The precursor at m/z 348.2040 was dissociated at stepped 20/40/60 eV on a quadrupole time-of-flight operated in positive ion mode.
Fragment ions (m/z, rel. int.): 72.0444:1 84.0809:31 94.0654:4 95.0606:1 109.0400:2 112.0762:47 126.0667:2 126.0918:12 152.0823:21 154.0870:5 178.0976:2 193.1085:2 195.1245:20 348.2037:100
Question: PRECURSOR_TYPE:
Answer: [M+H]+
Question: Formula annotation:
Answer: C17H25N5O3
Question: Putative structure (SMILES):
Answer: COc1ccnc(N2CCN(C(=O)C3CCN(C(C)=O)CC3)CC2)n1
